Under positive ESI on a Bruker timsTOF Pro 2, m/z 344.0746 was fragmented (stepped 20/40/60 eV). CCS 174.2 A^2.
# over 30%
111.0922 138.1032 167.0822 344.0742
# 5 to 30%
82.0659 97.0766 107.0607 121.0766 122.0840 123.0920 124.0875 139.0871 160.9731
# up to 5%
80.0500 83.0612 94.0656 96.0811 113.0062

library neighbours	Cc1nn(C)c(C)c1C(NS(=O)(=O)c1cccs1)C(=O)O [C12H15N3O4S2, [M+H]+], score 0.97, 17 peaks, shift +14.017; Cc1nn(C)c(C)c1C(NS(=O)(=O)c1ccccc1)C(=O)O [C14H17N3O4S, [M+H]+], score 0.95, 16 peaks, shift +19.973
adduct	[M+H]+
candidate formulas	C11H18ClNO9 (+0.9 ppm), C11H14FN7OS2 (-3.5 ppm), C13H17N3O4S2 (+3.7 ppm), C8H9F4N7O4 (+6.1 ppm), C18H15Cl2N3 (+8.8 ppm); 95 CHNOPSFCl formulas within 10 ppm
formula	C13H17N3O4S2
rdbe	7
smiles	Cc1ccsc1S(=O)(=O)NC(C(=O)O)c1c(C)nn(C)c1C
